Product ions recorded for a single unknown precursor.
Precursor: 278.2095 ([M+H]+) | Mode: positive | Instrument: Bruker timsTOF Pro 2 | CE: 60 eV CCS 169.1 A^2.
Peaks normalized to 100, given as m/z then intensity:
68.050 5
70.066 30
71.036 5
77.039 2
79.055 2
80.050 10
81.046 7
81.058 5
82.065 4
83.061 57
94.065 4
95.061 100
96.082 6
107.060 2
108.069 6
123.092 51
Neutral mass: 277.2015. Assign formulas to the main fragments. 123.092 C7H11N2+, 95.061 C5H7N2+, 83.061 C4H7N2+. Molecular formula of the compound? C13H23N7. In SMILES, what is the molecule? CCCCn1nnnc1CNC(C)Cn1cc(C)cn1.
